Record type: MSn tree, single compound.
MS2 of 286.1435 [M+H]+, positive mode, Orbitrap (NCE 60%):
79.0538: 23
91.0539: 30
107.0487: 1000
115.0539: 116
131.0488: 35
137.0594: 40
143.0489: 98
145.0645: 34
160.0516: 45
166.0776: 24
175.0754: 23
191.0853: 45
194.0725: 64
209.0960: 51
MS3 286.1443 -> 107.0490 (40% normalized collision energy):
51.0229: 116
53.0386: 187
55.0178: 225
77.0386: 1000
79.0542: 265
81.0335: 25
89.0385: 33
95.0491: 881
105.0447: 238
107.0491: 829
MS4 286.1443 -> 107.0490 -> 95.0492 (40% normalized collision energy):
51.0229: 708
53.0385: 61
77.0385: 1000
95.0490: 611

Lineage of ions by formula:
C17H20NO3+ -(C10H13NO2)-> C7H7O+ -(C)-> C6H7O+
Formula:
C17H19NO3
Can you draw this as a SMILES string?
COc1cc2c(cc1O)C(Cc1ccc(O)cc1)NCC2
Identify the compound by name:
Coclaurine
